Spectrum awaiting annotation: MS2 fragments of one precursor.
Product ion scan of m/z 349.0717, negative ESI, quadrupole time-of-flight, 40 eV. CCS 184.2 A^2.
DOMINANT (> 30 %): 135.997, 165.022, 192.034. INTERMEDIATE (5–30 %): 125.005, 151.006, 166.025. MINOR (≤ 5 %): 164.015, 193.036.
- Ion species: [M-H]-
- Give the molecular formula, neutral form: C15H15ClN4O4
- What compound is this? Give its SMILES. Cc1nn(-c2cccc(Cl)c2)nc1C(=O)N1CCOC(C(=O)O)C1
